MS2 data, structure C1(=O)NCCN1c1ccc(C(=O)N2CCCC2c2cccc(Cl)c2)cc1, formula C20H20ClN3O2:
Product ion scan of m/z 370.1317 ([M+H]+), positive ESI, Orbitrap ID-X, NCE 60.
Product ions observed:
>30%	189.066
5-30%	105.057 118.065 125.015 129.070 130.078 161.071
<5%	91.054 128.062 163.087 165.047
